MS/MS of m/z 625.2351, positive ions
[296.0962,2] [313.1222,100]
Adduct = [2M+H]+
Formula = C14H20N2O4S
Groups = primary amine, sulfonamide, benzene ring, piperidine
Smiles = CC(N)C1CCCCN1S(=O)(=O)c1ccc2c(c1)OCO2
Instrument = Bruker timsTOF Pro 2
Collision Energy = 20 eV
Ccs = 245.1
